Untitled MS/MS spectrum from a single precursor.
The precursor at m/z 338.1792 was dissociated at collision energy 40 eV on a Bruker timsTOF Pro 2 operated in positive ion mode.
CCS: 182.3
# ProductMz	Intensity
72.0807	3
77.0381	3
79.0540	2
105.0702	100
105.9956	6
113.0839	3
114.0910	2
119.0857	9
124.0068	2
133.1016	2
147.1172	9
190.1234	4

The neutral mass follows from [M+H]+ as 338.1792 - 1.0073 = 337.1719 Da.
Got 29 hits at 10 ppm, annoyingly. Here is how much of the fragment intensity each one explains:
C16H21F2N5O +1.5 ppm, 96%
C18H27NO3S +2.3 ppm, 100%
C12H28N5O2PS +5.3 ppm, 96%
C11H24FN7O2S +6.8 ppm, 98%
Equal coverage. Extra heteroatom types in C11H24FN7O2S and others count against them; C18H27NO3S stands (+2.3 ppm, RDBE 6).
The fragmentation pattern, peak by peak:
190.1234 C12H16NO+, loss of C6H12O2S
147.1172 C11H15+, loss of C7H13NO3S
119.0857 C9H11+, loss of C9H17NO3S
113.0839 C6H11NO+, loss of C12H17O2S
105.9956 C2H4NO2S+, loss of C16H24O
Output: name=2-(cyclopentanesulfonyl)-N-[2-methyl-2-(4-methylphenyl)propyl]acetamide; formula=C18H27NO3S; smiles=Cc1ccc(C(C)(C)CNC(=O)CS(=O)(=O)C2CCCC2)cc1
